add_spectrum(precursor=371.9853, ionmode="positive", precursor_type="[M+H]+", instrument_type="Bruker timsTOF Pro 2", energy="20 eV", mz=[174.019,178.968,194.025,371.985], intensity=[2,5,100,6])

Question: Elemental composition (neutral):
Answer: C11H9ClF3N3O2S2
Question: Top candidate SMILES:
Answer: CC(C)(NC(=O)c1snc(O)c1Cl)c1nc(C(F)(F)F)cs1
